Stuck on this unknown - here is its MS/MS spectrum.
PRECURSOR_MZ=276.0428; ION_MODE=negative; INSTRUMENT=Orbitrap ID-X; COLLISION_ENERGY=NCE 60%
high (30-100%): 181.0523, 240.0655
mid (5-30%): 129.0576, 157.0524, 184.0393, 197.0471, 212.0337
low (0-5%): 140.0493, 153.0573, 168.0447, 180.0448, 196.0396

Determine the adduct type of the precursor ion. [M+Cl]-
Monoisotopic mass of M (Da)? 241.0739
What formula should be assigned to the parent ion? C14H11ClNO3-
What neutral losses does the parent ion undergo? ClH (hydrogen chloride) to 240.0655
Chemical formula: C14H11NO3
Functional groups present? ester; phenol; methoxy; benzene ring; indole
Putative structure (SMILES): COC(=O)c1cc(O)c2[nH]c3ccccc3c2c1
Proper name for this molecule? Clausine E
Known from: Clausena excavata, Clausena anisata, among others
